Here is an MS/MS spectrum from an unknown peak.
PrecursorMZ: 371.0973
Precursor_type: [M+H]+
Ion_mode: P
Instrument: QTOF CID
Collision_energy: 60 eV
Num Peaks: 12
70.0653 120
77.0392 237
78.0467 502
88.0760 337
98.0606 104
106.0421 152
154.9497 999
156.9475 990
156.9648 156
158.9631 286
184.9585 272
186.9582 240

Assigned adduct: [M+H]+. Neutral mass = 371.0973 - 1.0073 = 370.0900 Da.
The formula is C16H23BrN2O3 (+2.2 ppm, RDBE 6).
The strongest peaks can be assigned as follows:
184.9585 C7H6BrO+, loss of C9H18N2O2
156.9648 C6H6Br+, loss of C10H18N2O3
154.9497 C6H4Br+, loss of C10H20N2O3
106.0421 C7H6O+, loss of C9H18BrN2O2
88.0760 C4H10NO+, loss of C12H14BrNO2
78.0467 C6H6+, loss of C10H18BrN2O3
77.0392 C6H5+, loss of C10H19BrN2O3; phenyl
Interpreted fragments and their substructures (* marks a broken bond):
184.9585 *COc1ccc(Br)cc1
156.9648 *c1ccc(Br)cc1
154.9497 *c1ccc(Br)cc1
106.0421 *COc1ccc(*)cc1
Answer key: 2-(4-bromophenoxy)-N-[2-methyl-2-(morpholin-4-yl)propyl]acetamide (C16H23BrN2O3); SMILES CC(C)(CNC(=O)COc1ccc(Br)cc1)N1CCOCC1
